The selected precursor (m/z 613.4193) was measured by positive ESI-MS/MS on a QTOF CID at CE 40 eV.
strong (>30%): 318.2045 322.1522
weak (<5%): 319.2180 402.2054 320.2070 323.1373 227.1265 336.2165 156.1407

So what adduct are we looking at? [2M+Na]+. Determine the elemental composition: C17H29NO3. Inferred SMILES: CC(C)=CC1C(C(=O)N2CCC(CO)(CO)CC2)C1(C)C. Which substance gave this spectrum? {1-[2,2-dimethyl-3-(2-methylprop-1-en-1-yl)cyclopropanecarbonyl]-4-(hydroxymethyl)piperidin-4-yl}methanol.
